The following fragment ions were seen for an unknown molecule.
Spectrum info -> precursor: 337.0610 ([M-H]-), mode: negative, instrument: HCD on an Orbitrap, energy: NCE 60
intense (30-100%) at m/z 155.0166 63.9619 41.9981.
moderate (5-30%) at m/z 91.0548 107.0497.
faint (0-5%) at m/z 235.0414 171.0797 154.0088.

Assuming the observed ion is [M-H]-, M is 337.0610 + 1.0073 = 338.0683 Da.
There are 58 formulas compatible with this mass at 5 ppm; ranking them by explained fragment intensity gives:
C11H16F2N4O2S2 0.0 ppm, 100%
C13H14N4O5S -0.6 ppm, 100%
C8H14F4N4O4S +3.2 ppm, 100%
Tie-break: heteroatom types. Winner C13H14N4O5S (-0.6 ppm, RDBE 9); runner-up C11H16F2N4O2S2 needs more element kinds.
Key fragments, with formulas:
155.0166 C7H7O2S-, loss of C6H6N4O3
107.0497 C7H7O-, loss of C6H6N4O4S
91.0548 C7H7-, loss of C6H6N4O5S
63.9619 O2S-, loss of C13H13N4O3
41.9981 CNO-, loss of C12H13N3O4S; cyanate
Here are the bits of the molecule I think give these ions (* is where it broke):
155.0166 *c1ccc(S(*)(=O)=O)cc1C
91.0548 *c1ccc(*)c(C)c1
Name: 4-{[1-(carbamoylmethyl)-1H-pyrazol-4-yl]sulfamoyl}-2-methylbenzoic acid; Formula: C13H14N4O5S; SMILES: Cc1cc(S(=O)(=O)Nc2cnn(CC(N)=O)c2)ccc1C(=O)O
